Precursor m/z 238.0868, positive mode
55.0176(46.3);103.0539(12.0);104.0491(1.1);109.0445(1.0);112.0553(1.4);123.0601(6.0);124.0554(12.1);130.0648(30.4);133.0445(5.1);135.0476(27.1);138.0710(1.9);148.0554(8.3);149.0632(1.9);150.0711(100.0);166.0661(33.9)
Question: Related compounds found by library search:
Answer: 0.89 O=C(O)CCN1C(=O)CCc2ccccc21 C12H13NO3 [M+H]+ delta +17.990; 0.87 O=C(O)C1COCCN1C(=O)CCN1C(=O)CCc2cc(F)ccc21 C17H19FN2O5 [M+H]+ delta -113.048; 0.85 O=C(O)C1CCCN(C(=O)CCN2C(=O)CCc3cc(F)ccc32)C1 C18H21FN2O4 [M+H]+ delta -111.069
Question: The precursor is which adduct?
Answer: [M+H]+
Question: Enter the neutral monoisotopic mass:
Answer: 237.0801
Question: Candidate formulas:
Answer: C8H11N7S (-0.6 ppm), C10H14F3NS (-1.6 ppm), C9H17Cl2N3 (-1.8 ppm), C12H12FNO3 (-2.5 ppm); 8 CHNOPSFCl formulas within 5 ppm
Question: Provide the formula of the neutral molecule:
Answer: C12H12FNO3
Question: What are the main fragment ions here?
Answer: 166.0661 C9H9FNO+; 150.0711 C9H9FN+; 148.0554 C9H7FN+; 135.0476 C8H6FN+; 130.0648 C9H8N+; 124.0554 C7H7FN+; 103.0539 C8H7+; 55.0176 C3H3O+
Question: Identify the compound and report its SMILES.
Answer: O=C(O)CCN1C(=O)CCc2cc(F)ccc21
Question: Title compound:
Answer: 3-(6-fluoro-2-oxo-1,2,3,4-tetrahydroquinolin-1-yl)propanoic acid
Question: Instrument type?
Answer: Orbitrap ID-X
Question: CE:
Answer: NCE 60%
